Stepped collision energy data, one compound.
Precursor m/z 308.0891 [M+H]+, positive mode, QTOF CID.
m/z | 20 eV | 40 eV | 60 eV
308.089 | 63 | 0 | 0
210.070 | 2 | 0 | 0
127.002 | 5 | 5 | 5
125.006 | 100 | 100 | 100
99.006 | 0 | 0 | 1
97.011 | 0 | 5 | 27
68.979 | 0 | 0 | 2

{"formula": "C14H17N3OS2", "smiles": "Cc1csc(N2CCN(C(=O)c3sccc3C)CC2)n1"}
